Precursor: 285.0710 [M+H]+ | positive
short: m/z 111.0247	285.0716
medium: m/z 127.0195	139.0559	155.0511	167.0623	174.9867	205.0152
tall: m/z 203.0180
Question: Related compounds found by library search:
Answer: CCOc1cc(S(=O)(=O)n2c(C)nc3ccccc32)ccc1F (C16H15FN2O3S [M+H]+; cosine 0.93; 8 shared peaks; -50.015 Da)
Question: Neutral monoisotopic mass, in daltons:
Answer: 284.0631
Question: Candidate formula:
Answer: C12H13FN2O3S
Question: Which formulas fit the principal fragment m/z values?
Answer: 203.0180 C8H8FO3S+, 174.9867 C6H4FO3S+, 139.0559 C8H8FO+, 111.0247 C6H4FO+
Question: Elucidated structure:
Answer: CCOc1cc(S(=O)(=O)n2ccc(C)n2)ccc1F
Question: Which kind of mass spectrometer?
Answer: Bruker timsTOF Pro 2
Question: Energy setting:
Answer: 20 eV
Question: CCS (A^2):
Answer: 161.1
